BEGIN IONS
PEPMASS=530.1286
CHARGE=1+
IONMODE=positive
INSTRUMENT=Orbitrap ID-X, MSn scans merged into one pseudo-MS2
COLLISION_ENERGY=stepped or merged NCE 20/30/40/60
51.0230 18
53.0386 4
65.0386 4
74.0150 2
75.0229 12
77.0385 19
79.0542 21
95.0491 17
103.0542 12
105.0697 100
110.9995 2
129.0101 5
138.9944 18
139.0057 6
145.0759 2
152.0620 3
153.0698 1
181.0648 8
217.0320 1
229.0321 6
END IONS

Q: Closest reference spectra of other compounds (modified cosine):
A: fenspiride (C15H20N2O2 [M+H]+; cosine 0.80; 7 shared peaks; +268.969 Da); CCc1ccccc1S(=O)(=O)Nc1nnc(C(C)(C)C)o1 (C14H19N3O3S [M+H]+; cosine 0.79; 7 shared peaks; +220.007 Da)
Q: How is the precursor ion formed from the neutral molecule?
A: [M+H]+
Q: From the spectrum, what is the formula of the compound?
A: C29H24ClN3O3S
Q: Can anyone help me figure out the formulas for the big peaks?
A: 138.9944 C7H4ClO+, 105.0697 C8H9+, 79.0542 C6H7+, 77.0385 C6H5+, 75.0229 C6H3+
Q: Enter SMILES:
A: Cc1ccc(CN(Cc2ccc(-c3ccccc3S(=O)(=O)NC#N)cc2)C(=O)c2ccccc2Cl)cc1
